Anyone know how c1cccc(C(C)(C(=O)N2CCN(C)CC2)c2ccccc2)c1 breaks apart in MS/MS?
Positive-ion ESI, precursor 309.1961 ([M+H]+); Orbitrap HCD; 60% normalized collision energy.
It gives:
101.107 34
103.054 804
141.070 22
153.070 78
165.070 229
166.078 686
179.086 171
181.101 999
